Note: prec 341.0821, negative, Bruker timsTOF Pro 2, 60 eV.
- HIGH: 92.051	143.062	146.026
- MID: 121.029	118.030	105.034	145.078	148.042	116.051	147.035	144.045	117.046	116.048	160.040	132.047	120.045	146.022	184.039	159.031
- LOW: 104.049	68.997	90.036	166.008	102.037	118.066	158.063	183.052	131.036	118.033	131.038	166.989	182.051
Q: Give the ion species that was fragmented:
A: [M-H]-
Q: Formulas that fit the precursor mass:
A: C17H15ClN4O2 (+3.0 ppm), C17H23ClOS2 (+4.4 ppm), C12H13ClF2N8 (-7.6 ppm), C13H21F2O4PS (+8.0 ppm); 100 CHNOPSFCl formulas within 10 ppm
Q: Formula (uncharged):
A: C17H15ClN4O2
Q: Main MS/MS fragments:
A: 148.042 C8H6NO2-, 146.026 C8H4NO2-, 143.062 C9H7N2-, 118.030 C7H4NO-, 105.034 C7H5O-
Q: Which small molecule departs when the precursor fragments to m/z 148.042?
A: C9H8ClN3
Q: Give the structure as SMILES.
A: c1c(CNC(=O)Cc2ccc(O)cc2Cl)nnn1-c1ccccc1
